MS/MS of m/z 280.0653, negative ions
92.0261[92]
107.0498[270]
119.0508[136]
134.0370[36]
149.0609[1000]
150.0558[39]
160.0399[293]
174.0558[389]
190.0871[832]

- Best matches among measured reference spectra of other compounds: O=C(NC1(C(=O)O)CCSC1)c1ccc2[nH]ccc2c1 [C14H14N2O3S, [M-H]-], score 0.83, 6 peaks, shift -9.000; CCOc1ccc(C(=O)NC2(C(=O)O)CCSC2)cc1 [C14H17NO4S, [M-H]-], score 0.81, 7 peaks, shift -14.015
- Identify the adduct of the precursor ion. [M-H]-
- What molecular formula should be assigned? C13H15NO4S
- Assigned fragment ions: 190.0871 C11H12NO2-, 174.0558 C10H8NO2-, 160.0399 C9H6NO2-, 119.0508 C8H7O-, 107.0498 C7H7O-
- What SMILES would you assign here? COc1cccc(C(=O)NC2(C(=O)O)CCSC2)c1
- Molecule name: 3-(3-methoxybenzamido)thiolane-3-carboxylic acid
- Instrument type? Bruker timsTOF Pro 2
- Collision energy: 40 eV
- CCS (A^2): 167.5
